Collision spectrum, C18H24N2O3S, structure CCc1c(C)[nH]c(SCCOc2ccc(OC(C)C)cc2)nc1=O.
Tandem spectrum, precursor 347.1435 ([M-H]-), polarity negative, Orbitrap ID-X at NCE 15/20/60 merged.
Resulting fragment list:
m/z 57.9751 13 / 58.9955 4 <C2H3S-> / 108.0210 72 <C6H4O2-> / 137.0713 4 <C7H9N2O-> / 151.0756 30 <C9H11O2-> / 169.0432 15 <C7H9N2OS-> / 195.0587 100 <C9H11N2OS-> / 347.1425 4 <C18H23N2O3S->
